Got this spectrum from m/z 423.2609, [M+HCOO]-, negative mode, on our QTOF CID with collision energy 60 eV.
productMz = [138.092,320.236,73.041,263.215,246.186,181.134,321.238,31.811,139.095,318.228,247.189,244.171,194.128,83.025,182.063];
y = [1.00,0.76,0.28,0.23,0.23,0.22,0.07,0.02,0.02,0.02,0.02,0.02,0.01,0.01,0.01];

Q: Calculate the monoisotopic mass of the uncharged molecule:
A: 378.2631
Q: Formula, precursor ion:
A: C21H35N4O5-
Q: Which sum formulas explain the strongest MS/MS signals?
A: 320.236 C18H30N3O2-, 138.092 C8H12NO-, 73.041 C2H5N2O-
Q: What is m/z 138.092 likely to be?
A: C8H12NO-
Q: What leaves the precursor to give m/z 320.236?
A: C3H5NO3
Q: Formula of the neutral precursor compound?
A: C20H34N4O3
Q: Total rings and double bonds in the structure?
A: 6
Q: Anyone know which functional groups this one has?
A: amide; urea
Q: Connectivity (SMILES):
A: C12CCC(C(=O)NCC3CCC(CNC(=O)CNC(=O)NC)CC3)CC1C2
